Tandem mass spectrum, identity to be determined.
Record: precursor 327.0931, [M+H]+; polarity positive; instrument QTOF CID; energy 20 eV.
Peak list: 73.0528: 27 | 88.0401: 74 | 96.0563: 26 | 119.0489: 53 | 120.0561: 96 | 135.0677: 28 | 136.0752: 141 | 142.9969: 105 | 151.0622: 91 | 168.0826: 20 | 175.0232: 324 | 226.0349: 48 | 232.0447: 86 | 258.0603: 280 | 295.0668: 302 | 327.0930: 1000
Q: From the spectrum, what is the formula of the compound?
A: C13H15FN4O3S
Q: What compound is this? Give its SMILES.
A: c1cccc(S(=O)(=O)N2CC(OC)CC2c2ncn[nH]2)c1F
